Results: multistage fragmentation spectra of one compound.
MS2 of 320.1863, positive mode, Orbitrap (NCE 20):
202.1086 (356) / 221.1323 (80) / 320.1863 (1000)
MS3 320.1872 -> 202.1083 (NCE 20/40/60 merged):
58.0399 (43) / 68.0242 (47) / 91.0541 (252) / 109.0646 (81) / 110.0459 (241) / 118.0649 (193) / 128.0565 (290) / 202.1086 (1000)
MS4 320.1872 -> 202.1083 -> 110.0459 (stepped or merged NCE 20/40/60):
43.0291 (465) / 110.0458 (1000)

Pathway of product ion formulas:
C19H22N5+ -(C9H10)-> C10H12N5+ -(C7H8)-> C3H4N5+
{"adduct": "[M+H]+", "formula": "C19H21N5", "smiles": "Cc1ccc(C2CC(c3cccc(C)c3)n3nc(N)nc3N2)cc1"}
